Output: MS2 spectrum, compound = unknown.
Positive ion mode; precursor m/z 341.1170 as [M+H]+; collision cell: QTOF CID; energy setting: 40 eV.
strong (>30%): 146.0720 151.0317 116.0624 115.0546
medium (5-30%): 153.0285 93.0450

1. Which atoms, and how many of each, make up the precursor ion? C18H18ClN4O+
2. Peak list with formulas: 151.0317 C9H8Cl+, 146.0720 C8H8N3+, 116.0624 C9H8+, 115.0546 C9H7+
3. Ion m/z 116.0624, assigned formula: C9H8+
4. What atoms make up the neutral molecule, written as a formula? C18H17ClN4O
5. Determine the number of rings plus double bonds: 12
6. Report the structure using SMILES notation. O=C(NCCc1nnc2ccccn12)C1(c2ccc(Cl)cc2)CC1
